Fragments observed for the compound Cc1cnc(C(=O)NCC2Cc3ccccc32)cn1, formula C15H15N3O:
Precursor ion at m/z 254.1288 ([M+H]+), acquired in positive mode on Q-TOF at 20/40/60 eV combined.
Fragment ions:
abundant: 91.054,93.045,115.055,117.070 | less abundant: 66.034,121.040,150.067,181.078,182.083,239.106,254.130 | low abundance: 138.066
